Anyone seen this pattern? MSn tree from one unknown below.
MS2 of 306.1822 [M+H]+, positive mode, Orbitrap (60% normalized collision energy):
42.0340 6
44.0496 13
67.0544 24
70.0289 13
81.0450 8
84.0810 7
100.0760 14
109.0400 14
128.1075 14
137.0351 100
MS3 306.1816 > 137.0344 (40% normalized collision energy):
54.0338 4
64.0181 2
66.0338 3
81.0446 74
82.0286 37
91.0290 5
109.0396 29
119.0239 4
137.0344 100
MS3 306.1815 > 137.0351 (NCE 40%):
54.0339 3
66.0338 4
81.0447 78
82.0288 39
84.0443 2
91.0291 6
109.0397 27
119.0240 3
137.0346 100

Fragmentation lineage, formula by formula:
C16H24N3O3+ -(C10H19NO)-> C6H5N2O2+
C16H24N3O3+ -(C10H19NO)-> C6H5N2O2+
Formula	C16H23N3O3
Smiles	CC(C)Oc1ncccc1NC(=O)N1CCOCC2(CC2)C1
